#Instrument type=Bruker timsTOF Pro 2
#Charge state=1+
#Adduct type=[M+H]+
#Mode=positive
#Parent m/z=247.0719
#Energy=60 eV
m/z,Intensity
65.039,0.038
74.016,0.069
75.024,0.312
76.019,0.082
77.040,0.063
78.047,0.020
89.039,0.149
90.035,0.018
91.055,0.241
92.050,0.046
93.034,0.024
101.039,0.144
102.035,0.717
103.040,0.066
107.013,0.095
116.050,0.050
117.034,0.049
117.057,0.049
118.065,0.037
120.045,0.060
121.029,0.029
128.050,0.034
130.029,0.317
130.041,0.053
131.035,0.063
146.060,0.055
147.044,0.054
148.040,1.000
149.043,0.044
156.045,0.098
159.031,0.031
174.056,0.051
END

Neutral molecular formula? C12H10N2O4. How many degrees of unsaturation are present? 9. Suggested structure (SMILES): O=C(O)c1cc(-c2ccc3c(c2)OCCO3)[nH]n1.
